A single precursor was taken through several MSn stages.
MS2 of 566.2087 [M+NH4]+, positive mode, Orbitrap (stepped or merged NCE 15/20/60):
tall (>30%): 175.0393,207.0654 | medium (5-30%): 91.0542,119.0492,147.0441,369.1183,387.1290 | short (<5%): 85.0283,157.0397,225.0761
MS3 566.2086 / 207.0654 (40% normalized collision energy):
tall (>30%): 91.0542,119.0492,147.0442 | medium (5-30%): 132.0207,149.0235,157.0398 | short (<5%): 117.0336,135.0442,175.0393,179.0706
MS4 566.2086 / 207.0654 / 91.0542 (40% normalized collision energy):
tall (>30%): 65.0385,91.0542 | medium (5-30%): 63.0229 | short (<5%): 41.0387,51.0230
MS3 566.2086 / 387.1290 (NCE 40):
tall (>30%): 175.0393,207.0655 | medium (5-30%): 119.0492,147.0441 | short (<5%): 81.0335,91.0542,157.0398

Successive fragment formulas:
C23H36NO15+, minus C12H25NO11 gives C11H11O4+, minus C4H4O4 gives C7H7+
C23H36NO15+, minus C6H13NO5 gives C17H23O10+
FORMULA	C23H32O15
CLASS	Cinnamic acids and derivatives / Hydroxycinnamic acids and derivatives
SMILES	COc1cc(C=CC(=O)OCC2OC(OC3(CO)OC(CO)C(O)C3O)C(O)C(O)C2O)cc(OC)c1O
NAME	Sibiricose A1
MAIN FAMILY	Polygalaceae
